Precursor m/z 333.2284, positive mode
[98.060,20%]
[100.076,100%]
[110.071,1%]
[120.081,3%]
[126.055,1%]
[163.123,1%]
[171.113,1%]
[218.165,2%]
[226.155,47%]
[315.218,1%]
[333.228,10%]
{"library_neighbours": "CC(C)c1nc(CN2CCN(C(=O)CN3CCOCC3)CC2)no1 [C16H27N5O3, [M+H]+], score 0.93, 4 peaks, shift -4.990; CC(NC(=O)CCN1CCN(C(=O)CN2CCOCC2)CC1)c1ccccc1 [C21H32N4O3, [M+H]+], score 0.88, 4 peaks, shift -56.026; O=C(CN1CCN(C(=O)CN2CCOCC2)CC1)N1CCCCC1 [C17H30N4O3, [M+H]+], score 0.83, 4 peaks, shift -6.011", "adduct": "[M+H]+", "formula": "C18H28N4O2", "diagnostic_ions": "100.076 = methylene-morpholinium", "smiles": "Cc1cccc(CCN2CCN(C(=O)CN3CCOCC3)CC2)n1", "instrument": "Orbitrap ID-X", "collision_energy": "30% (normalized)"}
